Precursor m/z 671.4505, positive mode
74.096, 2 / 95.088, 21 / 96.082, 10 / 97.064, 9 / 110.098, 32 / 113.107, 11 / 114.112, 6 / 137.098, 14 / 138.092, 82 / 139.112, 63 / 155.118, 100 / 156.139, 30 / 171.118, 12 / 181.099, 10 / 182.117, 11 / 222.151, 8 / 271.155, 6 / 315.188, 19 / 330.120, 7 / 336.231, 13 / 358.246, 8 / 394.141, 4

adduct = [2M+H]+
formula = C18H29N3O3
fragments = 156.139 C9H18NO+, 155.118 C8H15N2O+, 139.112 C9H15O+, 138.092 C8H12NO+, 110.098 C7H12N+
rdbe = 6
smiles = CC1CC1N1CC(NC(=O)NC2CCCC23CCOCC3)CC1=O
name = 3-[1-(2-methylcyclopropyl)-5-oxopyrrolidin-3-yl]-1-{8-oxaspiro[4.5]decan-1-yl}urea
instrument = Bruker timsTOF Pro 2
collision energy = 60 eV
ccs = 253.5
